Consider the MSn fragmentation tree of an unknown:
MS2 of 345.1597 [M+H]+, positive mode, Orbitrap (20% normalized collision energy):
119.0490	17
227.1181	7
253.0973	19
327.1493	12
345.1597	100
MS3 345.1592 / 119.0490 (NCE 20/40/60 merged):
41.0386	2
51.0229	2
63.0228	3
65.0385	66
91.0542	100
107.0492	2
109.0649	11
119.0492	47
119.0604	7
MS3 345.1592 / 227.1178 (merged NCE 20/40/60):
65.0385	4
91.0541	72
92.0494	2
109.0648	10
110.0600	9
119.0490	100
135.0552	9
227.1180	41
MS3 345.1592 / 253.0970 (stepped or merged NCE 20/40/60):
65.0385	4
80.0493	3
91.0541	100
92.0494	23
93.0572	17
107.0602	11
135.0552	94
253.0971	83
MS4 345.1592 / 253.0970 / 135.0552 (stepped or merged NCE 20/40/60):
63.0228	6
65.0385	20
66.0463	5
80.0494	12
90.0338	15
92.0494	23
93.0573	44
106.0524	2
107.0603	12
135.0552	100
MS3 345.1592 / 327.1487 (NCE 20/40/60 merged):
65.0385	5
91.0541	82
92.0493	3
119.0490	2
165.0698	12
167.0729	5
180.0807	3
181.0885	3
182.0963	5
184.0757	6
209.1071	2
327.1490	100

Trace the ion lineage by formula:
C22H21N2O2+, minus C14H14N2O gives C8H7O+
C22H21N2O2+, minus C8H6O gives C14H15N2O+
C22H21N2O2+, minus C7H8 gives C15H13N2O2+, minus C8H6O gives C7H7N2O+
C22H21N2O2+, minus H2O gives C22H19N2O+
Question: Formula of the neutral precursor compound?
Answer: C22H20N2O2
Question: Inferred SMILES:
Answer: Cc1ccccc1C(=O)Nc1cccc(NC(=O)Cc2ccccc2)c1
